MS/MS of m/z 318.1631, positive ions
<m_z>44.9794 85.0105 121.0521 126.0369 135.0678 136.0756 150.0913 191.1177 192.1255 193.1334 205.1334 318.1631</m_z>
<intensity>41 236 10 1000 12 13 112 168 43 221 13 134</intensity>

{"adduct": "[M+H]+", "neutral_mass": "317.1562", "candidate_formulas": "C16H25ClFNO2 (+0.1 ppm), C17H23N3OS (-1.1 ppm), C11H26Cl2FN5 (+2.8 ppm), C19H24ClNO (+3.7 ppm); 15 CHNOPSFCl formulas within 5 ppm", "formula": "C17H23N3OS", "fragments": "193.1334 C11H17N2O+, 192.1255 C11H16N2O+, 191.1177 C11H15N2O+, 150.0913 C9H12NO+, 126.0369 C6H8NS+", "groups": "methoxy, tertiary amine, aniline nitrogen, benzene ring, piperazine, thiazole", "smiles": "COc1ccccc1N1CCN(Cc2sc(C)nc2C)CC1", "instrument": "Orbitrap ID-X", "collision_energy": "stepped or merged NCE 20/30/60"}
